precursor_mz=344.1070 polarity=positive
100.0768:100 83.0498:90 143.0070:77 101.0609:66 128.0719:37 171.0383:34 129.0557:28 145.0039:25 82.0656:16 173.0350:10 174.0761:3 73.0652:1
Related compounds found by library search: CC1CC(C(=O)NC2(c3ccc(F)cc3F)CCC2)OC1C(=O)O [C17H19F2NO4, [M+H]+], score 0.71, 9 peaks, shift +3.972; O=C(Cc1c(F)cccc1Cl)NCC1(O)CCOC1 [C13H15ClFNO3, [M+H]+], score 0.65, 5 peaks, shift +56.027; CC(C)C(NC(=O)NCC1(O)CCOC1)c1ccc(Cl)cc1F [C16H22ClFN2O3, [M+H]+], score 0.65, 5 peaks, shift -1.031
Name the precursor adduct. [M+H]+
Q: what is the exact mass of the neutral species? 343.0987
Candidate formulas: C13H20ClF2NO5 (-0.2 ppm), C16H19ClFNO4 (+3.1 ppm), C13H23ClFNO4S (-6.7 ppm), C16H16F3NO4 (-10.0 ppm); 77 CHNOPSFCl formulas within 10 ppm
What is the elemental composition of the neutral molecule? C16H19ClFNO4
Precursor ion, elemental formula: C16H20ClFNO4+
Product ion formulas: 174.0761 C7H12NO4+; 171.0383 C9H9ClF+; 129.0557 C6H9O3+; 128.0719 C6H10NO2+; 101.0609 C5H9O2+; 100.0768 C5H10NO+; 83.0498 C5H7O+; 82.0656 C5H8N+
Identity: rac-(2R,3R,5R)-5-{[2-(3-chloro-2-fluorophenyl)propan-2-yl]carbamoyl}-3-methyloxolane-2-carboxylic acid
Predicted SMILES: CC(C)(NC(=O)C1CC(C)C(C(=O)O)O1)c1cccc(Cl)c1F
MS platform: Bruker timsTOF Pro 2
Energy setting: 40 eV
CCS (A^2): 173.9
